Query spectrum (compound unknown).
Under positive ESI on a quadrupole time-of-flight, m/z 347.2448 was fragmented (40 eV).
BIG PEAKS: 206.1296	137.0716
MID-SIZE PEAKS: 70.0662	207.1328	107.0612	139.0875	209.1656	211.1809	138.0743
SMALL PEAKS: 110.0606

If [M+H]+ is correct, the neutral compound is 347.2448 - 1.0073 = 346.2375 Da.
For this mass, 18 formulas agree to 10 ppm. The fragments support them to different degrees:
C19H30N4O2 +1.9 ppm, 94%
C14H31ClN8 +4.3 ppm, 86%
C12H27FN10O +6.3 ppm, 54%
C17H29F3N4 +8.9 ppm, 49%
C15H26N10 +9.6 ppm, 54%
C14H31ClN8 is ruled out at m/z 139.0875, a fragment that C19H30N4O2 explains as C7H11N2O+.
Result: C19H30N4O2 explains the most MS/MS signal at +1.9 ppm, RDBE 7.
Diagnostic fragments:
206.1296 C11H16N3O+, loss of C8H15NO
139.0875 C7H11N2O+, loss of C12H20N2O
137.0716 C7H9N2O+, loss of C12H22N2O
107.0612 C6H7N2+, loss of C13H24N2O2
70.0662 C4H8N+, loss of C15H23N3O2; pyrrolinium (proline/pyrrolidine immonium)
Bond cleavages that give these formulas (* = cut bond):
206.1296 *C1CCCN1Cc1n[nH]c2c1COCC2
139.0875 *Cc1n[nH]c2c1COCC2
137.0716 *Cc1n[nH]c2c1COCC2
70.0662 *C1CCCN1*
Solution: N-(cyclohexylmethyl)-1-({1H,4H,6H,7H-pyrano[4,3-c]pyrazol-3-yl}methyl)pyrrolidine-2-carboxamide (C19H30N4O2), SMILES O=C(NCC1CCCCC1)C1CCCN1Cc1n[nH]c2c1COCC2.
